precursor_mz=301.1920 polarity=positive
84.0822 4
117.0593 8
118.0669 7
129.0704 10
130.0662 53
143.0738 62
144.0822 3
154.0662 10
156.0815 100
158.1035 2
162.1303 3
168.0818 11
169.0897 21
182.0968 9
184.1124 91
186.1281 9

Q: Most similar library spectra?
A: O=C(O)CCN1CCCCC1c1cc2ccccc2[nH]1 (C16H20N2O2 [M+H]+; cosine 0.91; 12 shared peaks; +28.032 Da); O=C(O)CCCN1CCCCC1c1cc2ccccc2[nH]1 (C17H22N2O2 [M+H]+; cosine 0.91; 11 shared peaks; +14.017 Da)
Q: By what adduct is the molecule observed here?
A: [M+H]+
Q: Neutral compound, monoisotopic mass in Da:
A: 300.1838
Q: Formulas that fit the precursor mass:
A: C11H24N8S (+0.9 ppm), C10H26ClFN6O (+2.2 ppm), C18H24N2O2 (+3.1 ppm), C8H22F2N8O2 (+4.5 ppm), C13H22F2N6 (-8.9 ppm); 18 CHNOPSFCl formulas within 10 ppm
Q: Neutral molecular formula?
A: C18H24N2O2
Q: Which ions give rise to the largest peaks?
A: 184.1124 C13H14N+, 156.0815 C11H10N+, 143.0738 C10H9N+
Q: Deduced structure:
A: O=C(O)CCCCN1CCCCC1c1cc2ccccc2[nH]1
Q: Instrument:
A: Bruker timsTOF Pro 2
Q: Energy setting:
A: 40 eV
Q: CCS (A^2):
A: 169.3
